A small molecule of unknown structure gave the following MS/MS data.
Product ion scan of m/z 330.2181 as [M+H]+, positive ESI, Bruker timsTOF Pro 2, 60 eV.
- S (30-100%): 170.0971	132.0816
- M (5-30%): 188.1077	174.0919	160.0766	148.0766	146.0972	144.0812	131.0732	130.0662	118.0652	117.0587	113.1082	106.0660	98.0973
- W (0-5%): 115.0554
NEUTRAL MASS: 329.2103
PRECURSOR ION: C19H28N3O2+
FRAGMENTS: 188.1077 C12H14NO+; 174.0919 C11H12NO+; 170.0971 C12H12N+; 160.0766 C10H10NO+; 132.0816 C9H10N+; 130.0662 C9H8N+; 118.0652 C8H8N+; 117.0587 C8H7N+
FORMULA: C19H27N3O2
RDBE: 8
GROUPS: amide, lactam, secondary amine, benzene ring, piperazine
SMILES: CC1CN(C(=O)CCCN2C(=O)CCc3ccccc32)CC(C)N1
